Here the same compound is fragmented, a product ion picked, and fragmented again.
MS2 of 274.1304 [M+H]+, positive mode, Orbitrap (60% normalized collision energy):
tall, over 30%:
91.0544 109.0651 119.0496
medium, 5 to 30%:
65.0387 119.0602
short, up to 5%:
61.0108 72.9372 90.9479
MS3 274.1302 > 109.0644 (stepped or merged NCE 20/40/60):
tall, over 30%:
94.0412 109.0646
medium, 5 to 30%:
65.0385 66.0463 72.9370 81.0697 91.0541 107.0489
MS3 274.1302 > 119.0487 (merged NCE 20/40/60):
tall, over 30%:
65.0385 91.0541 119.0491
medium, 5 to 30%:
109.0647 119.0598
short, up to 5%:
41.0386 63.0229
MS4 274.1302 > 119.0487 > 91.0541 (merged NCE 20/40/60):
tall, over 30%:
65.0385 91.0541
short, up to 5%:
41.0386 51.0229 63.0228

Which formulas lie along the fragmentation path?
C13H16N5O2+ -(C5H9N5O)-> C8H7O+ -(CO)-> C7H7+
FORMULA	C13H15N5O2
SMILES	Cc1ccc(C(=O)N2CCOC(c3nn[nH]n3)C2)cc1
